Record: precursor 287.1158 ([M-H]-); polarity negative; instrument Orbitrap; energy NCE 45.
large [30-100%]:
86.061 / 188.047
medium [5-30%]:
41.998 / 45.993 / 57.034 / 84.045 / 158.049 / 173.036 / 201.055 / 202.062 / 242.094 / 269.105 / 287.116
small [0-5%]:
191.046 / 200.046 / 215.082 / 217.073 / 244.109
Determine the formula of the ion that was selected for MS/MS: C14H15N4O3-. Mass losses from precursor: CH3NO (formamide (or NH3 + CO)) to 242.094. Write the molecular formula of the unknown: C14H16N4O3. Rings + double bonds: 9. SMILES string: CC(C)(CNc1ccnc2c([N+](=O)[O-])cccc12)C(N)=O.
